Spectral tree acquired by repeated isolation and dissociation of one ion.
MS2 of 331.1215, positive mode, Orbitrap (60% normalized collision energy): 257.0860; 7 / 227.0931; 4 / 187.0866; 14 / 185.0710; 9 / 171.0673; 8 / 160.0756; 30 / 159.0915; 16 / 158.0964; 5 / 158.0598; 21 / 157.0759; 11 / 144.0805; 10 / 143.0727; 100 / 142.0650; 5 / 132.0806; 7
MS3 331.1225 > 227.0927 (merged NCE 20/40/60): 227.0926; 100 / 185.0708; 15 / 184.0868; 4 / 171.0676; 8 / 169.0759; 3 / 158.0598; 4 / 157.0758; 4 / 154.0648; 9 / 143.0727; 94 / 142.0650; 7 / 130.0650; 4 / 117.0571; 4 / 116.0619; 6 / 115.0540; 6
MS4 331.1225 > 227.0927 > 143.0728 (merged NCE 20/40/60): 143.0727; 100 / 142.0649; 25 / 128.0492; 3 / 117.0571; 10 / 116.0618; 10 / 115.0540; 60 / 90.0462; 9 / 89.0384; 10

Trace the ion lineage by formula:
C16H19N4O2S+ -(C4H8OS)-> C12H11N4O+ -(C2H2N3O)-> C10H9N+
What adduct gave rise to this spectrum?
[M+H]+
Q: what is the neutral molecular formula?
C16H18N4O2S
Candidate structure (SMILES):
CCC(=O)N1c2ccccc2-c2nnc(SC)nc2OC1CC
